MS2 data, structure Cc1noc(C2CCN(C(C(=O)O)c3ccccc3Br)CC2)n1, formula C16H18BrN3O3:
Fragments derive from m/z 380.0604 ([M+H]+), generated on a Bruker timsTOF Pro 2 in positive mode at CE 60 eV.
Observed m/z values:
77.040 4 C6H5+ / 78.047 19 C6H6+ / 82.066 5 C5H8N+ / 84.081 4 C5H10N+ / 106.042 9 / 134.037 100 / 168.965 11 C7H6Br+.
